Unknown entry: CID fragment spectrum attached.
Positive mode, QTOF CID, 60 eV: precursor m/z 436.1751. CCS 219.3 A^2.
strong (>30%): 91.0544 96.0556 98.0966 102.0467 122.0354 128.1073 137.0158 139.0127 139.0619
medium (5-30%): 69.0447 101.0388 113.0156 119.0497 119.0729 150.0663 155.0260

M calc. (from [M+H]+): 436.1751 - 1.0073 = 435.1678 Da
Taking C20H26ClN5O4 from the 169 candidates at 10 ppm (+1.1 ppm error, RDBE 10).
So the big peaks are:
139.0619 C5H7N4O+, loss of C15H20ClNO3
137.0158 C8H6Cl+, loss of C12H21N5O4
122.0354 C5H4N3O+, loss of C15H23ClN2O3
102.0467 C8H6+, loss of C12H21ClN5O4
98.0966 C6H12N+, loss of C14H15ClN4O4
96.0556 C4H6N3+, loss of C16H21ClN2O4
91.0544 C7H7+, loss of C13H20ClN5O4; benzyl/tropylium
Pretty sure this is 1-[1-(4-chlorophenyl)-2-hydroxyethyl]-3-{1-[2-(2,6-dimethylmorpholin-4-yl)-2-oxoethyl]-1H-pyrazol-4-yl}urea, C20H26ClN5O4, SMILES CC1CN(C(=O)Cn2cc(NC(=O)NC(CO)c3ccc(Cl)cc3)cn2)CC(C)O1.
